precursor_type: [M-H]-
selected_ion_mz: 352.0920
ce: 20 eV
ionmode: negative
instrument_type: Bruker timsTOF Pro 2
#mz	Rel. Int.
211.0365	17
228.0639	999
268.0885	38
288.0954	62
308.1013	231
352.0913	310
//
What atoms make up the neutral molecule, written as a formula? C16H14F3N3O3. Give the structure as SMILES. O=C(O)Cn1ccc(NC(=O)C2CC2c2ccccc2C(F)(F)F)n1.
